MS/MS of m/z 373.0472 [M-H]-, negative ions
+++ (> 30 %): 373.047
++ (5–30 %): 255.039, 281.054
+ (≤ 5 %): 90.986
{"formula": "C15H13F3N2O4S", "fragments": "281.054 C13H8F3N2O2-; 255.039 C11H6F3N2O2-", "name": "4-[2-oxo-8-(trifluoromethyl)-1,2-dihydroquinoline-3-carbonyl]-1lambda6-thiomorpholine-1,1-dione", "smiles": "O=S1(=O)CCN(C(=O)c2cc3cccc(C(F)(F)F)c3[nH]c2=O)CC1", "instrument": "Orbitrap ID-X", "collision_energy": "NCE 20%"}
